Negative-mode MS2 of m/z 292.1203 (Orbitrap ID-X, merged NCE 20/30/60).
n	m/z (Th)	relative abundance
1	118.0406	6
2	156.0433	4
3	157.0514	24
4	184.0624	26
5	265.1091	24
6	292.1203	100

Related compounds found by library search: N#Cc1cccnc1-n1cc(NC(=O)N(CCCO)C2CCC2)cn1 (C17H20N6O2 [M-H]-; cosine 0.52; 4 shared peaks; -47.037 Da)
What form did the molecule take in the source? [M-H]-
Which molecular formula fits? C16H15N5O
Predicted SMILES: c1c(NC(=O)C2=C(C)CCC2)cnn1-c1ncccc1C#N
